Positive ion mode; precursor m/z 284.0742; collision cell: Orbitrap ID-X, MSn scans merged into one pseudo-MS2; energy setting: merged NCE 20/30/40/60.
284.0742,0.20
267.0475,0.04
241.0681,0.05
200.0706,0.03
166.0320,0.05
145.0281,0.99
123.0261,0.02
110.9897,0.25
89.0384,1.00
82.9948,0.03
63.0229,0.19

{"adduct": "[M+H-H2O]+", "formula": "C16H15NO3S", "fragments": "145.0281 C9H5O2+; 110.9897 C5H3OS+; 89.0384 C7H5+", "smiles": "CC(O)(CNC(=O)c1cc2ccccc2o1)c1cccs1"}
